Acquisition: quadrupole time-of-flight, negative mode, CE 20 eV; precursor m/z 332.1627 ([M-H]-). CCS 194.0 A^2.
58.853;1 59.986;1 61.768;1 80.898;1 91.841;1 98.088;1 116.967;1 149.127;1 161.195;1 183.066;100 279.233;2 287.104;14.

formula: C18H19N7
fragments: 287.104 C16H11N6-; 183.066 C10H7N4-
smiles: Cc1nnc2c3ccccc3c(NCc3cccnc3N(C)C)nn12
